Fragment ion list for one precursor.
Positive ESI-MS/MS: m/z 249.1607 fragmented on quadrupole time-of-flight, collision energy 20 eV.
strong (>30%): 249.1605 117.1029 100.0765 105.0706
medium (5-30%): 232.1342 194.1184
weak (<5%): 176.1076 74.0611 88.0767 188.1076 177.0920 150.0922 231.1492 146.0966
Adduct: [M+H]+
Formula: C14H20N2O2
Smiles: C1CN(C(=O)Cc2cccc(C)c2)CC(CN)O1
